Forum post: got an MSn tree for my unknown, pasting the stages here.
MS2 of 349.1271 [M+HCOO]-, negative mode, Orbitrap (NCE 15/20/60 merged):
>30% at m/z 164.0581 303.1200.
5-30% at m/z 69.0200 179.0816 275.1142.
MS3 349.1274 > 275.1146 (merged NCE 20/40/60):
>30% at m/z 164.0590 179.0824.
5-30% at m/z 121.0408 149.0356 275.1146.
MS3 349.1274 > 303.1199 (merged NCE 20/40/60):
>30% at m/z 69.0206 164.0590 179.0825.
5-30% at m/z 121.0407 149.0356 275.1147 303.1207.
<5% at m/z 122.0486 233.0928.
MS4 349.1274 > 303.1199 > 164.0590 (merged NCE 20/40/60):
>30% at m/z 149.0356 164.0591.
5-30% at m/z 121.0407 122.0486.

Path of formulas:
C14H17N6O5- -(CH2O2)-> C13H15N6O3- -(C5H7N4O)-> C8H8N2O2-
formula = C13H16N6O3
smiles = COc1ccc(NC(C)=O)cc1NC(=O)CCn1cnnn1
